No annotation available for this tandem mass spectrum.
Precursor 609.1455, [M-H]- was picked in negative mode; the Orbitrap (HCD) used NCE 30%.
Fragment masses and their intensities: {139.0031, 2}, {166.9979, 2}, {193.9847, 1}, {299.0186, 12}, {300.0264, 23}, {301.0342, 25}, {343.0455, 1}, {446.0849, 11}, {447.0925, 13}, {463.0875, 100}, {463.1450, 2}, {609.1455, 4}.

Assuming [M-H]-, what neutral mass results? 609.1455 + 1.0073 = 610.1528 Da.
Tolerance 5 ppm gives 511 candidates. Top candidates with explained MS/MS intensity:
C25H26N10O5S2 -0.2 ppm, 100%
C25H32ClN6O6PS -0.4 ppm, 100%
C27H30O16 -1.0 ppm, 100%
Equal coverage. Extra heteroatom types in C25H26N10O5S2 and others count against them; C27H30O16 stands (-1.0 ppm, RDBE 13).
Assign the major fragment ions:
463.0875 C21H19O12-, loss of an anhydro-deoxyhexose (C6H10O4)
447.0925 C21H19O11-, loss of an anhydrohexose (C6H10O5)
446.0849 C21H18O11-, loss of C6H11O5
301.0342 C15H9O7-, loss of C12H20O9
300.0264 C15H8O7-, loss of C12H21O9
299.0186 C15H7O7-, loss of C12H22O9
Suggested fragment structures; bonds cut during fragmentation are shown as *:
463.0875 *Oc1cc(O)c2c(=O)c(OC3OC(CO)C(O)C(O)C3O)c(-c3ccc(O)cc3)oc2c1O
301.0342 *Oc1cc(O)c2c(=O)c(O*)c(-c3ccc(O)cc3)oc2c1O
300.0264 *Oc1cc(O)c2c(=O)c(O*)c(-c3ccc(O)cc3)oc2c1O
299.0186 *Oc1cc(O)c2c(=O)c(O*)c(-c3ccc(O)cc3)oc2c1O
Class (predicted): Phenylpropanoids and polyketides > Flavonoids
Known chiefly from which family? Crassulaceae
The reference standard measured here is Sinocrassoside C1, C27H30O16, CC1OC(Oc2cc(O)c3c(=O)c(OC4OC(CO)C(O)C(O)C4O)c(-c4ccc(O)cc4)oc3c2O)C(O)C(O)C1O.
